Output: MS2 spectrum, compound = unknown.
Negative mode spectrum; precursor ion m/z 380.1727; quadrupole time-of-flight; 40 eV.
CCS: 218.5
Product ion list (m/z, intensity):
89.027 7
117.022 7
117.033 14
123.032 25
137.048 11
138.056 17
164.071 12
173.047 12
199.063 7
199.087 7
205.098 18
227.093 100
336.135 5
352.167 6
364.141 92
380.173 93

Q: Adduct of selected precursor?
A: [M-H]-
Q: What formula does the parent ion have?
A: C20H22N5O3-
Q: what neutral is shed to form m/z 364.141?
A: CH4
Q: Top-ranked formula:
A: C20H23N5O3
Q: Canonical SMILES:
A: COc1cc(NC2CCN(C(=O)c3ccc4[nH]nnc4c3)CC2)cc(OC)c1
Q: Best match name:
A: 1-(1H-1,2,3-benzotriazole-5-carbonyl)-N-(3,5-dimethoxyphenyl)piperidin-4-amine
